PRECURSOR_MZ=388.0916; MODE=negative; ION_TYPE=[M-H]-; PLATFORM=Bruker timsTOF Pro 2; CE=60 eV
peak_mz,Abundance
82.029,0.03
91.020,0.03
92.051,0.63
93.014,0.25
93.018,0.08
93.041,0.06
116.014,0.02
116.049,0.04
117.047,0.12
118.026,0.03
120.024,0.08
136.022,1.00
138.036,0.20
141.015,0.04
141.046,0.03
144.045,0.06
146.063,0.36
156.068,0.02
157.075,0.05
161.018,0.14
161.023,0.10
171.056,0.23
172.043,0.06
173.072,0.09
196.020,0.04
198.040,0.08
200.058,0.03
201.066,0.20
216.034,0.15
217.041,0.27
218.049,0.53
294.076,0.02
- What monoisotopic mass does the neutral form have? 389.0987
- Proposed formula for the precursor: C19H13F3N3O3-
- Exercise: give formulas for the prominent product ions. 201.066 C11H9N2O2-; 173.072 C10H9N2O-; 171.056 C10H7N2O-; 157.075 C10H9N2-; 138.036 C7H5FNO-; 120.024 C7H3FN-; 93.014 C6H2F-
- What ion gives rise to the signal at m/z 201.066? C11H9N2O2-
- Neutral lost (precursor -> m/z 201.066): C8H4F3NO
- Which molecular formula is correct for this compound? C19H14F3N3O3
- Rings/DBs: 13
- Which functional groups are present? amide; benzene ring; aryl fluoride
- Assigned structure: O=C(NCc1ccc(OC(F)F)c(F)c1)c1ccc(=O)n(-c2ccccc2)n1
